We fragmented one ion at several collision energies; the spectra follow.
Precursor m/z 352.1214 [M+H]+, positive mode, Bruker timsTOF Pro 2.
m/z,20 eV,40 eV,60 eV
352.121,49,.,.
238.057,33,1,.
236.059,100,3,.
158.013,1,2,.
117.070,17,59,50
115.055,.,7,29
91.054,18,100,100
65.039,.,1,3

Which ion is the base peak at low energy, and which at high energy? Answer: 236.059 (C11H11ClN3O+) and 91.054 (C7H7+), respectively.
1. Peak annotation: 236.059 C11H11ClN3O+; 117.070 C9H9+; 115.055 C9H7+; 91.054 C7H7+
2. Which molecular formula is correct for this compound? C20H18ClN3O
3. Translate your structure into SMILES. O=c1c(Cl)c(NC2CCc3ccccc32)cnn1Cc1ccccc1
